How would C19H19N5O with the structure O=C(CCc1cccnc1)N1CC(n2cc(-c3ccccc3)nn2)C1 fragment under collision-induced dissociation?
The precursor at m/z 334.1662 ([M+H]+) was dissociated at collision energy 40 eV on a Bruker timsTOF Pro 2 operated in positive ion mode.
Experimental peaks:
78.0342 (5, C5H4N+), 79.0415 (5, C5H5N+), 82.0525 (4), 91.0540 (5, C7H7+), 93.0568 (7, C6H7N+), 105.0700 (7), 106.0653 (78, C7H8N+), 117.0707 (8), 121.0771 (4, C7H9N2+), 129.0708 (8), 134.0603 (100, C8H8NO+), 144.0815 (11), 149.0718 (72, C8H9N2O+), 156.0809 (22), 163.0866 (7, C9H11N2O+), 171.0925 (6, C11H11N2+)
